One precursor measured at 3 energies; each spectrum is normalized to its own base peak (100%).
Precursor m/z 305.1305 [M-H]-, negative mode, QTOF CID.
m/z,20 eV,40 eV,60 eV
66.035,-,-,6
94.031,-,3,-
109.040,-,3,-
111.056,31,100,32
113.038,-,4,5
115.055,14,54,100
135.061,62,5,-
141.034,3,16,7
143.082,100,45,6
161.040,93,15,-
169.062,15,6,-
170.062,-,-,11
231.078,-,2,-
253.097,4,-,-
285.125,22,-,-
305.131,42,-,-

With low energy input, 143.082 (C6H11N2O2-) is the prominent product ion; with high energy input, 115.055 (C9H7-) is.
Q: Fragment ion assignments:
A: 285.125 C16H17N2O3-, 169.062 C7H9N2O3-, 161.040 C10H6FO-, 143.082 C6H11N2O2-, 141.034 C10H5O-, 135.061 C9H8F-, 115.055 C9H7-, 111.056 C5H7N2O-
Q: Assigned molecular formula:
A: C16H19FN2O3
Q: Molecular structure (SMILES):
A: Fc1ccccc1C=CCC(=O)N1CC(OC)CC1C(N)=O
